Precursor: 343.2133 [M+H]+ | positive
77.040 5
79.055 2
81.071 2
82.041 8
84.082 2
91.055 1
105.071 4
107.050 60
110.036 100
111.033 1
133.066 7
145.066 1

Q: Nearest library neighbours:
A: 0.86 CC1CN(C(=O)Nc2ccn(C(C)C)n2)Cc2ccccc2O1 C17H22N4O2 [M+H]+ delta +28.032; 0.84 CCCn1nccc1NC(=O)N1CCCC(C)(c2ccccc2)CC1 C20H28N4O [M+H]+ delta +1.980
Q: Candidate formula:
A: C19H26N4O2
Q: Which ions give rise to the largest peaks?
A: 133.066 C9H9O+; 110.036 C4H4N3O+; 107.050 C7H7O+; 105.071 C8H9+; 82.041 C3H4N3+; 77.040 C6H5+
Q: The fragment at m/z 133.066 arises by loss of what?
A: C10H18N4O
Q: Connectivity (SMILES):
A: CC(C)n1cc(NC(=O)N2CCCCC2Cc2ccc(O)cc2)cn1
Q: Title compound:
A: 2-[(4-hydroxyphenyl)methyl]-N-[1-(propan-2-yl)-1H-pyrazol-4-yl]piperidine-1-carboxamide
Q: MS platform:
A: Bruker timsTOF Pro 2
Q: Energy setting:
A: 60 eV
Q: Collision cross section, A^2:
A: 183.0
